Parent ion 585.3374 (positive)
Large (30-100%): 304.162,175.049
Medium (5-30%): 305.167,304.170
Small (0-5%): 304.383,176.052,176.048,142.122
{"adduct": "[2M+Na]+", "neutral_mass": "281.1739", "formula": "C14H23N3O3", "precursor_ion": "C28H46N6NaO6+", "fragments": "175.049 C7H8N2NaO2+", "smiles": "Cc1cc(NC(=O)CCN(C)CC2(O)CCCC2)no1", "name": "3-{[(1-hydroxycyclopentyl)methyl](methyl)amino}-N-(5-methyl-1,2-oxazol-3-yl)propanamide", "instrument": "Bruker timsTOF Pro 2", "collision_energy": "40 eV", "ccs": "254.6"}
